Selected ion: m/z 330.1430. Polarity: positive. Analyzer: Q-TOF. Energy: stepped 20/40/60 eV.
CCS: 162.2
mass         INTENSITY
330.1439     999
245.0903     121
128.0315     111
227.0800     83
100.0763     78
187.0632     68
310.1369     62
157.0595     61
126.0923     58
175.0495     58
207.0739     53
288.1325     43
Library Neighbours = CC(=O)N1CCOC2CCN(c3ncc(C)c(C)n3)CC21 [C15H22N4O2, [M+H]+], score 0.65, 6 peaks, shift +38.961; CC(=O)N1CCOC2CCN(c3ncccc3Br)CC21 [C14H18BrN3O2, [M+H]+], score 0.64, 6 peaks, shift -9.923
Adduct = [M+H]+
Neutral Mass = 329.1351
Formula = C15H18F3N3O2
Precursor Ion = C15H19F3N3O2+
Fragments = 310.1369 C15H18F2N3O2+, 245.0903 C11H12F3N2O+, 227.0800 C11H10F3N2+, 126.0923 C7H12NO+, 100.0763 C5H10NO+
Rdbe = 7
Smiles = n1cccc(C(F)(F)F)c1N1CCC2OCCN(C(C)=O)C2C1
